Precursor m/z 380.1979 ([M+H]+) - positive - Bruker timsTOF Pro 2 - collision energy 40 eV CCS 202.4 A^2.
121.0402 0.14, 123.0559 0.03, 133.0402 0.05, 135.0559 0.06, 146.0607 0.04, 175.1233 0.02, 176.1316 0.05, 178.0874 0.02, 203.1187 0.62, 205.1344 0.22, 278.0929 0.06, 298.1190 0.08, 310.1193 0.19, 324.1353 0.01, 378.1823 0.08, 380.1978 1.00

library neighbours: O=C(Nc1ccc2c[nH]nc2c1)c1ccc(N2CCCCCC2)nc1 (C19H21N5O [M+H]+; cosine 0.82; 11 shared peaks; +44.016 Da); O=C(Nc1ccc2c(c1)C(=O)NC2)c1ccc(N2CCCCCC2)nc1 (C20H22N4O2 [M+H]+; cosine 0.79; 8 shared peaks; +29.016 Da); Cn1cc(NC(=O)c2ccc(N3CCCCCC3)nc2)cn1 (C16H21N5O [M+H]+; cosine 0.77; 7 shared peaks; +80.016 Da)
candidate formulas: C17H28F3N3OS (+0.3 ppm), C22H25N3O3 (+2.7 ppm), C14H29F4N3O2S (-2.7 ppm), C17H31FNO5P (-4.7 ppm), C20H24F3N3O (+9.2 ppm); 56 CHNOPSFCl formulas within 10 ppm
formula: C22H25N3O3
groups: ester; amide; methoxy; benzene ring; pyridine
smiles: COC(=O)c1ccc2c(c1)CCN2C(=O)c1ccc(N2CCCCCC2)nc1
